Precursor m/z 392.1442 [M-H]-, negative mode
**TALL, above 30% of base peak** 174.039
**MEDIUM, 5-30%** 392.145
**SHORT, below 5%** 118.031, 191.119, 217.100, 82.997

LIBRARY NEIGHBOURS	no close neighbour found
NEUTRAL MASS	393.1511
CANDIDATE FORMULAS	C22H23N3O2S (+1.0 ppm), C16H25F2N3O4S (-4.9 ppm), C17H21F2N7S (-8.3 ppm), C27H23NS (-9.3 ppm), C15H30ClF2NO4S (-9.5 ppm); 121 CHNOPSFCl formulas within 10 ppm
FORMULA	C22H23N3O2S
RDBE	13
SMILES	CCN(CC)C(=O)c1ccc(NC(=O)c2ccc(-c3cccs3)nc2C)cc1
NAME	N-[4-(diethylcarbamoyl)phenyl]-2-methyl-6-(thiophen-2-yl)pyridine-3-carboxamide
INSTRUMENT	Bruker timsTOF Pro 2
COLLISION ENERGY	40 eV
CCS	209.7
